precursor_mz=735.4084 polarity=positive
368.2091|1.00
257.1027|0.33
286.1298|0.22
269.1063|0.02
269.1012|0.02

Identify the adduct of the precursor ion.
[2M+H]+
Which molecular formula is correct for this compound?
C20H25N5O2
Can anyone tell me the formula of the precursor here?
C40H51N10O4+
Assign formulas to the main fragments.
368.2091 C20H26N5O2+; 286.1298 C14H16N5O2+; 257.1027 C13H13N4O2+
List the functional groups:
amide; lactam; benzene ring
Translate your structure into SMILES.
Cn1cnnc1-c1ccc(NC(=O)C2CC(=O)N(C3CCCCC3)C2)cc1
Instrument:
Bruker timsTOF Pro 2
CE:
60 eV
CCS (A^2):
267.4
